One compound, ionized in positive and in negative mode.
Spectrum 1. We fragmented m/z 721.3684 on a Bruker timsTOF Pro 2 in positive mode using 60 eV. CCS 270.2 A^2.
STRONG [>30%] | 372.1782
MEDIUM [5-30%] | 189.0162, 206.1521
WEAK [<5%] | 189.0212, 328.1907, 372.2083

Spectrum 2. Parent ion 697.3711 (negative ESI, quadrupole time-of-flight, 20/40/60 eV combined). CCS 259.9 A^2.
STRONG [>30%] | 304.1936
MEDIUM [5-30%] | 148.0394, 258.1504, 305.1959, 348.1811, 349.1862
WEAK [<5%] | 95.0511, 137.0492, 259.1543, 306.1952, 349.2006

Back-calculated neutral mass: 349.1896 from 721.3684 as [2M+Na]+, 349.1892 from 697.3711 as [2M-H]-.
Identify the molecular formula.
C19H27NO5
Fragmentation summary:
from the [2M-H]- precursor, 348.1811 C19H26NO5-; 304.1936 C18H26NO3-; 258.1504 C16H20NO2-; 148.0394 C8H6NO2-
Structure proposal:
C(C)OC1CC(NC(=O)c2c(C)coc2CC(=O)O)C12CCCCC2
